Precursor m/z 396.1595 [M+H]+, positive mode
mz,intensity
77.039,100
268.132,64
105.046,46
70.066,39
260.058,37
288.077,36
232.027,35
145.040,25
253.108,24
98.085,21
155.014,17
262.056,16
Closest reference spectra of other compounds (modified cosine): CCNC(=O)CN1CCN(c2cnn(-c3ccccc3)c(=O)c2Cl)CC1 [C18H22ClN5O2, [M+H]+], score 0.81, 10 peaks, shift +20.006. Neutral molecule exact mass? 395.1513. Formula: C21H22ClN5O. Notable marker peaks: 77.039 = phenyl. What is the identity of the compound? 4-chloro-2-phenyl-5-{4-[2-(pyridin-2-yl)ethyl]piperazin-1-yl}-2,3-dihydropyridazin-3-one. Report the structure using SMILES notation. O=c1c(Cl)c(N2CCN(CCc3ccccn3)CC2)cnn1-c1ccccc1. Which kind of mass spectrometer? Bruker timsTOF Pro 2. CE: 60 eV. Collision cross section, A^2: 201.9.
